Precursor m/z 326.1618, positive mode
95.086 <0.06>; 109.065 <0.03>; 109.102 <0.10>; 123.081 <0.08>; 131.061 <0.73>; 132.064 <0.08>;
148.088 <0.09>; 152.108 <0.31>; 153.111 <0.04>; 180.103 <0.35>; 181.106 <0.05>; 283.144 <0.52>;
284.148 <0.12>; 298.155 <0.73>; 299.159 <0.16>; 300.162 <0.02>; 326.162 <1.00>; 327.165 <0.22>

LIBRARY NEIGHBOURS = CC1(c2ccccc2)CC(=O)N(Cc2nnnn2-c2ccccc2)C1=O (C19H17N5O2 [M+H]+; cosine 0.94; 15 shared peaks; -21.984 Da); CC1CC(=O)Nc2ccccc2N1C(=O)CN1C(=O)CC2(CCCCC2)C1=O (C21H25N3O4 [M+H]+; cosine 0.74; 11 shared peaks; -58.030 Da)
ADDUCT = [M+H]+
FORMULA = C17H19N5O2
PRECURSOR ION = C17H20N5O2+
FRAGMENTS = 180.103 C10H14NO2+; 152.108 C9H14NO+; 109.102 C8H13+
NAME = 2-[(1-phenyl-1H-1,2,3,4-tetrazol-5-yl)methyl]-2-azaspiro[4.5]decane-1,3-dione
SMILES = O=C1CC2(CCCCC2)C(=O)N1Cc1nnnn1-c1ccccc1
INSTRUMENT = Bruker timsTOF Pro 2
COLLISION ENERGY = 20 eV
CCS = 176.0
